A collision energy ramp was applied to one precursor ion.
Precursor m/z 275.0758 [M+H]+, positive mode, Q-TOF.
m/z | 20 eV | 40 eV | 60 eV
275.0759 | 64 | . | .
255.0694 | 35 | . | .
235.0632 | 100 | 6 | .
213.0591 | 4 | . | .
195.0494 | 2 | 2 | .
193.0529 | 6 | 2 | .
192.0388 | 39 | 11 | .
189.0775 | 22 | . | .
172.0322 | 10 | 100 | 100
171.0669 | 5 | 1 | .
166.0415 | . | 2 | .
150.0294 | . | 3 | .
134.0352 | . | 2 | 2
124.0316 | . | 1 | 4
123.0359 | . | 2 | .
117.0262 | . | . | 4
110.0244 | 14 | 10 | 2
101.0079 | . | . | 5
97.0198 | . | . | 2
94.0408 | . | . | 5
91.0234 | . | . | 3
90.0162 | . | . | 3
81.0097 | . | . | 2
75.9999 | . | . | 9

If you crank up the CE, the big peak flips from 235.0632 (C10H8FN4O2+) to 172.0322 (C6H4F2N3O+).
Which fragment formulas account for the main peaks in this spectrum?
255.0694 C10H9F2N4O2+, 235.0632 C10H8FN4O2+, 192.0388 C6H5F3N3O+, 189.0775 C9H9N4O+, 172.0322 C6H4F2N3O+, 110.0244 C5H4NO2+
Empirical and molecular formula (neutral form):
C10H9F3N4O2
Please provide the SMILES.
Cc1cc(C(=O)Nc2cn(C)nc2C(F)(F)F)no1
Which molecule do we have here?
5-methyl-N-[1-methyl-3-(trifluoromethyl)-1H-pyrazol-4-yl]-1,2-oxazole-3-carboxamide
